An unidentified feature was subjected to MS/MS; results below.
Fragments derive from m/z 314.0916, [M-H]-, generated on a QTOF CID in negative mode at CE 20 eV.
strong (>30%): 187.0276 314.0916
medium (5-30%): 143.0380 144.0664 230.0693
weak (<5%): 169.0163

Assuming [M-H]-, what neutral mass results? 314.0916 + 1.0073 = 315.0989 Da.
Within 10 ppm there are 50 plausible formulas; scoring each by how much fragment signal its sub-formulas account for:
C10H21NO8S +0.3 ppm, 100%
C13H18ClN3O4 +0.9 ppm, 100%
C14H13N5O4 +6.7 ppm, 100%
Coverage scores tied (C13H18ClN3O4, C14H13N5O4); formula set to C13H18ClN3O4 (+0.9 ppm, RDBE 6).
Identify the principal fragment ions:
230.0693 C9H13ClN3O2-, loss of C4H4O2
169.0163 C7H6ClN2O-, loss of C6H11NO3
144.0664 C6H10NO3-, loss of C7H7ClN2O
143.0380 C6H8ClN2-, loss of C7H9NO4
Record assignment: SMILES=Cc1nn(CC(=O)N2CCOC(CC(=O)O)C2)c(C)c1Cl; formula=C13H18ClN3O4
Note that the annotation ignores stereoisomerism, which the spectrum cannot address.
